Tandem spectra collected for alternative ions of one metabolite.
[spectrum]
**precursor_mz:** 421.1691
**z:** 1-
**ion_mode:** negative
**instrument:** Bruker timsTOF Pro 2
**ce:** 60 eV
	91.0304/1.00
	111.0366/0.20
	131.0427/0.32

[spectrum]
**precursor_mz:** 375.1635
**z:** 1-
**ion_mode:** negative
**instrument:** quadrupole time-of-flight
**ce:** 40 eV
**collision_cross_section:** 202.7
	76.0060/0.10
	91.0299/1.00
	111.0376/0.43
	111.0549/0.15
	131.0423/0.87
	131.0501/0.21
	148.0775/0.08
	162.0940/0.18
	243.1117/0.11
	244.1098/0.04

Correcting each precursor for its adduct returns 376.1709 from 421.1691 as [M+HCOO]-; 376.1708 from 375.1635 as [M-H]-.
Q: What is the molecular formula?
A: C19H22F2N4O2
Q: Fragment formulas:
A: from the [M+HCOO]- precursor, 131.0427 C5H5F2N2-, 111.0366 C5H4FN2-, 91.0304 C5H3N2-
Q: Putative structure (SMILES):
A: Cn1cc(C(=O)NC2CCN(C(=O)CCc3ccccc3)C2)c(C(F)F)n1
